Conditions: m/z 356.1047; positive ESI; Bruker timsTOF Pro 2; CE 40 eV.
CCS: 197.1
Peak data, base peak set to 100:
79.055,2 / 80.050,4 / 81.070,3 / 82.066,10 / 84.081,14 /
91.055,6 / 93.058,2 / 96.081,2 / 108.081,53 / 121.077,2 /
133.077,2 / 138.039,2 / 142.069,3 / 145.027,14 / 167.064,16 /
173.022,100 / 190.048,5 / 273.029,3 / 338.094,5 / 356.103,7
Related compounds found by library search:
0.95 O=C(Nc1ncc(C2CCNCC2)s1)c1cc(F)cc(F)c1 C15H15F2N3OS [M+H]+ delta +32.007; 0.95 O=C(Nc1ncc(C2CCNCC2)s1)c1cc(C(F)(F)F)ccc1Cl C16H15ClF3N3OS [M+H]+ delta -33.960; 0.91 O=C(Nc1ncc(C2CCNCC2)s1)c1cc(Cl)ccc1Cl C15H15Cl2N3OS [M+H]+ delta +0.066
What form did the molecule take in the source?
[M+H]+
Which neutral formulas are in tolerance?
C19H10FN7 (-2.1 ppm), C16H16F3N3OS (+2.3 ppm), C12H15FN7O3P (+4.6 ppm), C23H14FNO2 (-9.7 ppm); 99 CHNOPSFCl formulas within 10 ppm
Proposed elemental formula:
C16H16F3N3OS
Fragment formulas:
173.022 C8H4F3O+, 167.064 C8H11N2S+, 145.027 C7H4F3+
Precursor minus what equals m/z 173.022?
C8H13N3S
Elucidated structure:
O=C(Nc1ncc(C2CCNCC2)s1)c1ccc(C(F)(F)F)cc1
